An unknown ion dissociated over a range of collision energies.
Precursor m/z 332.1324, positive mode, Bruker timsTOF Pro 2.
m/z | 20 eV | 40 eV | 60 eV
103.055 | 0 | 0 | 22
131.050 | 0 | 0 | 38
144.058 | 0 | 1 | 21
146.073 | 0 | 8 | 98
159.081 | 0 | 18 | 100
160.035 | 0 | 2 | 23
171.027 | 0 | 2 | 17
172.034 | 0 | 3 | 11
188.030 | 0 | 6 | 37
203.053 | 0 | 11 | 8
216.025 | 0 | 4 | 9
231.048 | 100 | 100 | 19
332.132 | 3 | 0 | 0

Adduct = [M+H]+
Formula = C18H21NO3S
Smiles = COc1ccc(-c2cc(C(=O)NC3CCOCC3)sc2C)cc1
